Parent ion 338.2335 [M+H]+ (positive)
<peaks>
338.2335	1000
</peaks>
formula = C20H27N5
instrument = Orbitrap ID-X
collision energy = NCE 15
